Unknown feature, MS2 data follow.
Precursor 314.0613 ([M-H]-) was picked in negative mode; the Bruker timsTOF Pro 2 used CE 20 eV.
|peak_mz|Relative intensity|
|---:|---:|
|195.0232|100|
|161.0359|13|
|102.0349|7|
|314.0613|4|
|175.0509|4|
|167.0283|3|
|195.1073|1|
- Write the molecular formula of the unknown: C15H13N3O3S
- Which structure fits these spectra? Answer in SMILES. O=C(Cn1c(-c2ccccc2)noc1=O)NCc1cccs1
